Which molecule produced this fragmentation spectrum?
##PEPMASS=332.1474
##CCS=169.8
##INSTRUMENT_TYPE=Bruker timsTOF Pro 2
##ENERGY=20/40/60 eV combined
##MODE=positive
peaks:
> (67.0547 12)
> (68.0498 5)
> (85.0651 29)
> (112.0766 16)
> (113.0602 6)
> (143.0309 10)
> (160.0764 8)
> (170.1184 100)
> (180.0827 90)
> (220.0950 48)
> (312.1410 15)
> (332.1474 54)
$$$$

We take [M+H]+, so the intact neutral weighs 332.1474 - 1.0073 = 331.1401 Da.
For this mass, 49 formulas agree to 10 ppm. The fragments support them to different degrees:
C16H20F3NO3 +1.8 ppm, 100%
C12H22N5O4P -2.5 ppm, 96%
C14H17N7O3 +2.5 ppm, 96%
C19H19F2NO2 +5.2 ppm, 100%
C9H23FN5O5P -5.9 ppm, 97%
Fragment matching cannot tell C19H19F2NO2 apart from C16H20F3NO3; the correct formula is C16H20F3NO3 (+1.8 ppm, RDBE 6).
Interpretation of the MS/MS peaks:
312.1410 C16H20F2NO3+, loss of hydrogen fluoride (FH)
220.0950 C10H13F3NO+, loss of C6H8O2
170.1184 C9H16NO2+, loss of C7H5F3O
112.0766 C6H10NO+, loss of C10H11F3O2
85.0651 C5H9O+, loss of C11H12F3NO2
The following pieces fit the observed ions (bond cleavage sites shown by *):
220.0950 *NC(C)COc1ccccc1C(F)(F)F
170.1184 *CC(C)NC(=O)C1CCOCC1
85.0651 *C1CCOCC1
Match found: C16H20F3NO3 / CC(COc1ccccc1C(F)(F)F)NC(=O)C1CCOCC1
